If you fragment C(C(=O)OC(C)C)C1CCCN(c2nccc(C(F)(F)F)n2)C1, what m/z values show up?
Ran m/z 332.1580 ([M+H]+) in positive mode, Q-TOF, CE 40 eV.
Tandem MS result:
| m/z | rel. int. | ion |
|---|---|---|
| 81.0708 | 19 | C6H9+ |
| 109.0654 | 34 | C7H9O+ |
| 164.0438 | 13 | C5H5F3N3+ |
| 176.0436 | 80 | C6H5F3N3+ |
| 190.0595 | 58 | C7H7F3N3+ |
| 202.0594 | 17 | C8H7F3N3+ |
| 216.0750 | 23 | C9H9F3N3+ |
| 228.0751 | 13 | C10H9F3N3+ |
| 230.0907 | 23 | C10H11F3N3+ |
| 244.1064 | 25 | C11H13F3N3+ |
| 254.0907 | 15 | C12H11F3N3+ |
| 272.1012 | 100 | C12H13F3N3O+ |
CCS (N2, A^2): 174.5
